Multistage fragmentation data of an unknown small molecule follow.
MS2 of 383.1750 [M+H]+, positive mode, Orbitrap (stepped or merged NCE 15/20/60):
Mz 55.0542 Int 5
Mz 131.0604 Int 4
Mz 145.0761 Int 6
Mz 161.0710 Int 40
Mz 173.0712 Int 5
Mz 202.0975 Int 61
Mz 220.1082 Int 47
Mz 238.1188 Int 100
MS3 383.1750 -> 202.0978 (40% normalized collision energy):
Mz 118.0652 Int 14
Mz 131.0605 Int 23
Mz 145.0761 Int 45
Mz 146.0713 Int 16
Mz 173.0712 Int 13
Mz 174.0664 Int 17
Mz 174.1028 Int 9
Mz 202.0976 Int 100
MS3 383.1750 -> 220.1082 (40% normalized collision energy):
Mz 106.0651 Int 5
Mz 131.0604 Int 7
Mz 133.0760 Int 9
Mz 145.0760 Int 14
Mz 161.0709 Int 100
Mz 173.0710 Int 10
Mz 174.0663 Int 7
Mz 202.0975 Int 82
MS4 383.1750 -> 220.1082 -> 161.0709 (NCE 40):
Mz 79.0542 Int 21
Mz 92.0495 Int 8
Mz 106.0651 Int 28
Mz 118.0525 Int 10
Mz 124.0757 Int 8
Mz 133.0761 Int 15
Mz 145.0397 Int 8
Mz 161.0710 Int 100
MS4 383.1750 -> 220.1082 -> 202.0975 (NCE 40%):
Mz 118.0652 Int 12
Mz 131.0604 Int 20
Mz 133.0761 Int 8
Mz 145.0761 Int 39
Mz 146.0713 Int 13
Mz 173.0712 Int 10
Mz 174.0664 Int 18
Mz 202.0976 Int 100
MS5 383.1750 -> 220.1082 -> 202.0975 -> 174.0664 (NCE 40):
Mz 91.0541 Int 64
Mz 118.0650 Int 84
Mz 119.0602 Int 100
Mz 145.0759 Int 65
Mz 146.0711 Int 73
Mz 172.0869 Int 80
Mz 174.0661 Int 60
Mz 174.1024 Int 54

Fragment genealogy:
C17H27N4O4S+ -(C6H15NO3S)-> C11H12N3O+
C17H27N4O4S+ -(C6H13NO2S)-> C11H14N3O2+ -(C2H5NO)-> C9H9N2O+
C17H27N4O4S+ -(C6H13NO2S)-> C11H14N3O2+ -(H2O)-> C11H12N3O+ -(C2H4)-> C9H8N3O+
formula: C17H26N4O4S
smiles: CC(=O)NCC1CCn2ncc(C(=O)NS(=O)(=O)C3CCCCC3)c2C1
